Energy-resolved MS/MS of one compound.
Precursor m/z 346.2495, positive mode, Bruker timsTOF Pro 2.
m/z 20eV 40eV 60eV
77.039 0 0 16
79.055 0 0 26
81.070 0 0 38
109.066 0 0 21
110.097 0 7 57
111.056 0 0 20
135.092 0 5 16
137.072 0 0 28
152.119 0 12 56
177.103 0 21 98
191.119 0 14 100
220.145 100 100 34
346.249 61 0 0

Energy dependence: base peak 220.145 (C12H18N3O+) at low CE -> 191.119 (C11H15N2O+) at high CE.
Question: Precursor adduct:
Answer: [M+H]+
Question: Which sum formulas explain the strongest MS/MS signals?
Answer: 220.145 C12H18N3O+; 191.119 C11H15N2O+; 177.103 C10H13N2O+; 152.119 C8H14N3+; 137.072 C7H9N2O+; 135.092 C8H11N2+; 111.056 C5H7N2O+; 110.097 C7H12N+
Question: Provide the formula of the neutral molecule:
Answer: C20H31N3O2
Question: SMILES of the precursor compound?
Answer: CCCC(CCC)C(=O)N1CC2CCCC2(c2nnc(C3CC3)o2)C1
